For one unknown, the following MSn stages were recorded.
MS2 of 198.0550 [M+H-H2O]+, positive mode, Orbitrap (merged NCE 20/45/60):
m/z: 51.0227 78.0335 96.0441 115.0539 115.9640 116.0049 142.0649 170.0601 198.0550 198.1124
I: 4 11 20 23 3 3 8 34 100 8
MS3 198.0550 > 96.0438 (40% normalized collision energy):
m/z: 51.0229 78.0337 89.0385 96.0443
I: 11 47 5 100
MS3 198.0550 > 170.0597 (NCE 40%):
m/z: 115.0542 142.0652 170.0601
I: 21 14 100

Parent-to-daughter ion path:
C12H8NO2+ -(C7H2O)-> C5H6NO+
C12H8NO2+ -(CO)-> C11H8NO+
Which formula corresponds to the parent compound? C12H9NO3. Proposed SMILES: O=C(O)c1ccccc1Oc1ccccn1. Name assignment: 2-(pyridin-2-yloxy)benzoic acid.
